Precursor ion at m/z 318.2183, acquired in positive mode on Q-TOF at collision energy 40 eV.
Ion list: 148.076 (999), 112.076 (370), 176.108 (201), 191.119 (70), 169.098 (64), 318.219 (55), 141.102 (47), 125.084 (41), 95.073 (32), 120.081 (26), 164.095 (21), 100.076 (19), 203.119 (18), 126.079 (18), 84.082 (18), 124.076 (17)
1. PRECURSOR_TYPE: [M+H]+
2. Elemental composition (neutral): C18H27N3O2
3. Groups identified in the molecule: amide, tertiary amine, aniline nitrogen, benzene ring, piperazine, morpholine
4. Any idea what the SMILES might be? c1cc(C(=O)N2CCN3CCOCC3C2)ccc1N(CC)CC
